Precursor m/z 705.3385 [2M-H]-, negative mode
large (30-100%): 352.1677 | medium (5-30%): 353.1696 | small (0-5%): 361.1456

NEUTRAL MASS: 353.1739
FORMULA: C20H23N3O3
FRAGMENTS: 352.1677 C20H22N3O3-
INSTRUMENT: Bruker timsTOF Pro 2
COLLISION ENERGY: 20 eV
CCS: 255.5
